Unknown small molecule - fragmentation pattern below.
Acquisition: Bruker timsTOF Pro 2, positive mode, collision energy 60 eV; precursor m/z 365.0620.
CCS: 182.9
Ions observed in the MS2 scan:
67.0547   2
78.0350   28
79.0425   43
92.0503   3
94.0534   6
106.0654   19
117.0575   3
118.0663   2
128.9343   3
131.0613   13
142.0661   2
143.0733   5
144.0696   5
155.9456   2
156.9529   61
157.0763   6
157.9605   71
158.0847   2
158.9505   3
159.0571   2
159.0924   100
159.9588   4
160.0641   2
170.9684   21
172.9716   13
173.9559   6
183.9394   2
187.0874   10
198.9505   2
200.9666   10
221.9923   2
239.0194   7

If [M+H]+ is correct, the neutral compound is 365.0620 - 1.0073 = 364.0547 Da.
Elemental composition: C15H17BrN4O2, +3.4 ppm, RDBE 9.
What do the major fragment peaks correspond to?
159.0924 C10H11N2+, loss of C5H7BrN2O2
157.9605 C5H5BrN+, loss of C10H13N3O2
156.9529 C5H4BrN+, loss of C10H14N3O2
79.0425 C5H5N+, loss of C10H13BrN3O2
78.0350 C5H4N+, loss of C10H14BrN3O2
Substructures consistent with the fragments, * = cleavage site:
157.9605 *c1ccncc1Br
156.9529 *c1ccncc1Br
79.0425 *c1ccncc1*
78.0350 *c1ccncc1*
Match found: C15H17BrN4O2 / CCc1nc(C2(NC(=O)c3ccncc3Br)CCCC2)no1
